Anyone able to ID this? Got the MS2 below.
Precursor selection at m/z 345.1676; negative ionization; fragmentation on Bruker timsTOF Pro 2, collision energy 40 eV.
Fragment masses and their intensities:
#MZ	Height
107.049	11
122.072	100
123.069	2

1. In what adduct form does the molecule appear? [M+HCOO]-
2. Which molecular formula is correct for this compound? C15H20N6O
3. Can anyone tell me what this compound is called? 3-(1-cyclopentyl-1H-pyrazol-4-yl)-1-(2-ethylpyrimidin-5-yl)urea
4. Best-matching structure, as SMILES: C1CCC(n2cc(NC(=O)Nc3cnc(CC)nc3)cn2)C1
